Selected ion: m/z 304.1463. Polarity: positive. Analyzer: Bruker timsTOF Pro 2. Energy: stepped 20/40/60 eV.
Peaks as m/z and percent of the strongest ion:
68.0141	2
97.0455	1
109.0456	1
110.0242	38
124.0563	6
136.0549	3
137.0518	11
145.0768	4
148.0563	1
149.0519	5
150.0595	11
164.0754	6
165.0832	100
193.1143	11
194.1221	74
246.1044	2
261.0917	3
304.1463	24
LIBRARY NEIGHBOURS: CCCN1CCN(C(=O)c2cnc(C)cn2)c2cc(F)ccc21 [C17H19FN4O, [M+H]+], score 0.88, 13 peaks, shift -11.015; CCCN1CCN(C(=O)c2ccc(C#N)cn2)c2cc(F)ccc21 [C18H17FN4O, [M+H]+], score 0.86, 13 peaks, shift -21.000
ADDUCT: [M+H]+
NEUTRAL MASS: 303.1383
FORMULA: C16H18FN3O2
FRAGMENTS: 194.1221 C11H15FN2+; 165.0832 C9H10FN2+; 110.0242 C5H4NO2+
GROUPS: amide, aniline nitrogen, benzene ring, aryl fluoride
SMILES: CCCN1CCN(C(=O)c2ncoc2C)c2cc(F)ccc21
